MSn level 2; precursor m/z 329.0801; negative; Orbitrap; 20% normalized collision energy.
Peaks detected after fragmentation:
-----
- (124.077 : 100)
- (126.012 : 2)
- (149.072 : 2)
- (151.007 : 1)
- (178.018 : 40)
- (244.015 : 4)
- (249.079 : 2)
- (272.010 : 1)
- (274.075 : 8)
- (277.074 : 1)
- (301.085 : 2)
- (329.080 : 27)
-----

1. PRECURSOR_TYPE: [M-H]-
2. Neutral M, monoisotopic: 330.0884
3. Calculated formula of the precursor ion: C16H14ClN4O2-
4. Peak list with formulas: 274.075 C14H13ClN3O-, 178.018 C8H5ClN3-, 124.077 C7H10NO-
5. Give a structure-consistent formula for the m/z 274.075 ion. C14H13ClN3O-
6. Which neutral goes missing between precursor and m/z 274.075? C2HNO
7. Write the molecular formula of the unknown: C16H15ClN4O2
8. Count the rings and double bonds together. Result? 11
9. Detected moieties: ketone; aniline nitrogen; nitrile; benzene ring; aryl chloride
10. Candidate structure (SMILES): CC(C)(C)c1cc(C(=O)C(C#N)=NNc2cccc(Cl)c2)no1
11. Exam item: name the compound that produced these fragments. ESI-09
